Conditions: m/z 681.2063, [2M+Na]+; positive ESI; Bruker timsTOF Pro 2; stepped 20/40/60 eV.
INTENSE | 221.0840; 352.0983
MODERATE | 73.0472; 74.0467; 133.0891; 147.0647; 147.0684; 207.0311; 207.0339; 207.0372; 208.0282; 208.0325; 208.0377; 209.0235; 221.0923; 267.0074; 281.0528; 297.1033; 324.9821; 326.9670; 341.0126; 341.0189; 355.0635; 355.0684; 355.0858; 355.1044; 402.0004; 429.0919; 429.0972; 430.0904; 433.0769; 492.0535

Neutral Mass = 329.1097
Formula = C15H20FNO4S
Smiles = CS(=O)(=O)CCC(=O)NCC1CCOC1c1ccc(F)cc1
